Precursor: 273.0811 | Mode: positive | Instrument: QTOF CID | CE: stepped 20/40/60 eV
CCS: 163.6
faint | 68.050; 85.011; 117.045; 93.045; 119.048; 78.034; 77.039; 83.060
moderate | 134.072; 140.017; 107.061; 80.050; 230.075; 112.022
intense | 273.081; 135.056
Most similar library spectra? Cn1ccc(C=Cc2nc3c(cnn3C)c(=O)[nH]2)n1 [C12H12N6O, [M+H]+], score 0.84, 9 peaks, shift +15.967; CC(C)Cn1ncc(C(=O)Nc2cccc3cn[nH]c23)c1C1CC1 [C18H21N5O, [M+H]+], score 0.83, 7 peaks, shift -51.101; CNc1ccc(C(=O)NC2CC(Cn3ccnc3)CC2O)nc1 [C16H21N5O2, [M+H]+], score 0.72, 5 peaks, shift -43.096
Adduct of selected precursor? [M+H]+
Which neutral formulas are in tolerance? C8H15F2N2O4P (+0.3 ppm), C13H12N4OS (+2.4 ppm), C8H12F4N4S (+7.1 ppm); 32 CHNOPSFCl formulas within 10 ppm
Which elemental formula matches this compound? C13H12N4OS
Can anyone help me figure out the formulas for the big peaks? 107.061 C6H7N2+
How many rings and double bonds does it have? 10
Which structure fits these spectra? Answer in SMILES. c1(=O)nc(C=Cc2ccn(C)n2)[nH]c2scc(C)c12
